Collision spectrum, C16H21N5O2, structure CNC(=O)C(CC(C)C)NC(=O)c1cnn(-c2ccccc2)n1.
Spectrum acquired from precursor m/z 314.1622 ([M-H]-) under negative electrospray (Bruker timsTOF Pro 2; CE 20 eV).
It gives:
314.1630/510,
169.0984/1000,
144.0568/879,
117.0466/197,
112.0276/96,
92.0513/437
Collision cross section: 184.7
